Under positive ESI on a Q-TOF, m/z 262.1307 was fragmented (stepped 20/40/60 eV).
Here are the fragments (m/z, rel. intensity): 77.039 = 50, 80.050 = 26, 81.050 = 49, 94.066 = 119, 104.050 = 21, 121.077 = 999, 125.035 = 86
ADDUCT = [M+H]+
NEUTRAL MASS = 261.1226
PRECURSOR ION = C12H16N5O2+
FRAGMENTS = 125.035 C5H5N2O2+; 121.077 C7H9N2+; 94.066 C6H8N+
FORMULA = C12H15N5O2
RDBE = 8
GROUPS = amide, imidazole, pyrazole
SMILES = Cn1cc(C(=O)NC2CCCc3cn[nH]c32)[nH]c1=O
